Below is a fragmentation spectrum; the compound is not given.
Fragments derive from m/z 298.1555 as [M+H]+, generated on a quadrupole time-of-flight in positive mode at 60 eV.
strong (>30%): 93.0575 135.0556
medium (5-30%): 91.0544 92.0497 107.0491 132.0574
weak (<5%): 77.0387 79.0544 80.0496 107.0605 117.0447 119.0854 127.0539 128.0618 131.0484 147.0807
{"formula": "C17H19N3O2", "smiles": "Oc1ccc(C2CCCN2C(=O)NCc2cccnc2)cc1"}
